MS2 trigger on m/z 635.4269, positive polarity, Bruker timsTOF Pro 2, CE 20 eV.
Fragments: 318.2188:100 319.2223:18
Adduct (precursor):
[2M+H]+
From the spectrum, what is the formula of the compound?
C18H27N3O2
Composition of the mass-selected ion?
C36H55N6O4+
